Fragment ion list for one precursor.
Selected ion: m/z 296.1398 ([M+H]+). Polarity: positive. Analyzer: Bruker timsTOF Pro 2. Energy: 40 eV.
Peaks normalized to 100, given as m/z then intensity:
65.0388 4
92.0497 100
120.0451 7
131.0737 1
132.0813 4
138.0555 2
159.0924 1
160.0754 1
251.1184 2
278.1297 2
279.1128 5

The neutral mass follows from [M+H]+ as 296.1398 - 1.0073 = 295.1325 Da.
Tolerance 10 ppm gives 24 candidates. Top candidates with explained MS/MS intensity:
C8H19FN7O2P +1.1 ppm, 95%
C17H17N3O2 +1.5 ppm, 100%
C12H18ClN7 +4.4 ppm, 95%
C10H14FN9O +6.7 ppm, 99%
The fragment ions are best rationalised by C17H17N3O2 (delta +1.5 ppm, RDBE 11).
Taking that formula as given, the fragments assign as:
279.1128 C17H15N2O2+, loss of ammonia (H3N)
132.0813 C9H10N+, loss of C8H8N2O2
120.0451 C7H6NO+, loss of C10H12N2O
92.0497 C6H6N+, loss of C11H12N2O2
Here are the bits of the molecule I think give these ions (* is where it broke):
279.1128 *C(=O)c1cccc2c1CCCN2C(=O)c1cccc(C)n1
132.0813 *c1cccc2c1CCCN2*
120.0451 *C(=O)c1cccc(C)n1
92.0497 *c1cccc(C)n1
Record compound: 1-(6-methylpyridine-2-carbonyl)-1,2,3,4-tetrahydroquinoline-5-carboxamide [C17H17N3O2] Cc1cccc(C(=O)N2CCCc3c(C(N)=O)cccc32)n1
